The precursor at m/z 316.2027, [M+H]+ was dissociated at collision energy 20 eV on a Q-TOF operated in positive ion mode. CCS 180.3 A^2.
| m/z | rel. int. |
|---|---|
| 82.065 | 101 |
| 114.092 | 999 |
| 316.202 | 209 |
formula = C18H25N3O2
fragments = 114.092 C6H12NO+, 82.065 C5H8N+
smiles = C(c1ccc(C#N)cc1)N(CCC)C(=O)C1CC(OC)CN1C
